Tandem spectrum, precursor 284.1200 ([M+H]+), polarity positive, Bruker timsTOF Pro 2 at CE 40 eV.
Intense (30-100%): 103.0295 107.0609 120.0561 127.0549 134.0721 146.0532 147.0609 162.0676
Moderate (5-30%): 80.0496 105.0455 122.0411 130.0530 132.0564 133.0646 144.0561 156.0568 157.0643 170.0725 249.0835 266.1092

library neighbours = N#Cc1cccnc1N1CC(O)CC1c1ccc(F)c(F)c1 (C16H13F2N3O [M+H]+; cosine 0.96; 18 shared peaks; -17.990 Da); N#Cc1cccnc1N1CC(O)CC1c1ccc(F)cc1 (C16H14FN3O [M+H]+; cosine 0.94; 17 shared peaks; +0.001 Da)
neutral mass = 283.1121
formula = C16H14FN3O
smiles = N#Cc1cccnc1N1CC(O)CC1c1cccc(F)c1
name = 2-[2-(3-fluorophenyl)-4-hydroxypyrrolidin-1-yl]pyridine-3-carbonitrile
